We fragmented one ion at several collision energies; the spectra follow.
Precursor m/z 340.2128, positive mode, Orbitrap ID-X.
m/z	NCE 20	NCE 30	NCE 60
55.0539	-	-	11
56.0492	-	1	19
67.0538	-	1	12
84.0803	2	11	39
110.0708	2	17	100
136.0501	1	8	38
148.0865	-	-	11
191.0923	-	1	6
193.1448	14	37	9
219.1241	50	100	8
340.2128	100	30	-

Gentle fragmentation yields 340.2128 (C19H26N5O+) as the main ion, while stronger fragmentation makes 110.0708 (C5H8N3+) the main ion.
Adduct	[M+H]+
Fragments	219.1241 C11H15N4O+, 193.1448 C10H17N4+, 148.0865 C8H10N3+, 110.0708 C5H8N3+, 84.0803 C5H10N+, 67.0538 C5H7+, 56.0492 C3H6N+, 55.0539 C4H7+
Formula	C19H25N5O
Smiles	Cc1cc(NC2CCN(C(=O)Nc3ccc(C)c(C)c3)CC2)ncn1
